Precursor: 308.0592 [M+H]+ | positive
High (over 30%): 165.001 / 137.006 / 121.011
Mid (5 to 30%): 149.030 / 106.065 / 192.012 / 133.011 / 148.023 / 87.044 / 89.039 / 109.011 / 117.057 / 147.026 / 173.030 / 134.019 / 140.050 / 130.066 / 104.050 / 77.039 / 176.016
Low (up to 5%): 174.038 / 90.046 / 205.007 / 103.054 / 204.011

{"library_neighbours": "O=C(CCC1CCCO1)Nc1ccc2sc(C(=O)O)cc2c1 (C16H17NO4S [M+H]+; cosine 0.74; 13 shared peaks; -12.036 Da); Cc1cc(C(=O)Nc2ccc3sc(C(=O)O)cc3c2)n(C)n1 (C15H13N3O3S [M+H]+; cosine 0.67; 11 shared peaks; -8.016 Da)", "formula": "C14H13NO5S", "fragments": "192.012 C9H6NO2S+, 149.030 C8H7NS+, 148.023 C8H6NS+, 133.011 C8H5S+, 87.044 C4H7O2+", "diagnostic_ions": "77.039 = phenyl", "rdbe": "9", "smiles": "c1(NC(=O)C2COCCO2)ccc2sc(C(=O)O)cc2c1", "instrument": "Bruker timsTOF Pro 2", "collision_energy": "60 eV", "ccs": "172.0"}
